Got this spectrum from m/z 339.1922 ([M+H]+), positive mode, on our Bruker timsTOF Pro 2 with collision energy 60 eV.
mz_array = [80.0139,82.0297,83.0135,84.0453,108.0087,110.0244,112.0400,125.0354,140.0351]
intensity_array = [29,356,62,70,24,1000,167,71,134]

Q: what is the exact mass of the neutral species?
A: 338.1842
Q: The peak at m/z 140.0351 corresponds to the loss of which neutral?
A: C11H21NO2
Q: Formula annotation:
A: C17H26N2O5
Q: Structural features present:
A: ester; amide; methoxy
Q: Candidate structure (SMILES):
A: COC(=O)c1ncoc1COCC(=O)NCC1(C)CCCCCC1
Q: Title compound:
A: methyl 5-[({[(1-methylcycloheptyl)methyl]carbamoyl}methoxy)methyl]-1,3-oxazole-4-carboxylate
